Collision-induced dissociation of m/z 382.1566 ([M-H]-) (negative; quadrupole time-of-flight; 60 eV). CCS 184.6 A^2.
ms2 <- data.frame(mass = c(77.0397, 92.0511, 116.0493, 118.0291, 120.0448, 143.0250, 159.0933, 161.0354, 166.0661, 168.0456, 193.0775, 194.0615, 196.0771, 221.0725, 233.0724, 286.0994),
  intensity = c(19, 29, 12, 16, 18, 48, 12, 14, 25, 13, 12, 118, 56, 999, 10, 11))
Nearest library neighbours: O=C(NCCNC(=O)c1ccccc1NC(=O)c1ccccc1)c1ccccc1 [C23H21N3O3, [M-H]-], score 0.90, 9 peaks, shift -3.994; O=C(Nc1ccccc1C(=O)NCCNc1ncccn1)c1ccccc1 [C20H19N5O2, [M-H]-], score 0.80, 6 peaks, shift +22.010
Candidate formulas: C24H21N3O2 (+1.3 ppm), C14H27F5NO3P (-2.6 ppm), C14H27F2N5OS2 (+3.6 ppm), C18H29ClF3NS (-5.9 ppm); 82 CHNOPSFCl formulas within 10 ppm
Formula: C24H21N3O2
For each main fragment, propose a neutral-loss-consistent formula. 221.0725 C14H9N2O-; 196.0771 C13H10NO-; 194.0615 C13H8NO-
Groups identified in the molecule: amide; benzene ring; indole
Structure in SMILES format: c1[nH]c2ccccc2c1CCNC(=O)c1ccccc1NC(=O)c1ccccc1
Identify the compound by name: 2-benzamido-N-[2-(1H-indol-3-yl)ethyl]benzamide
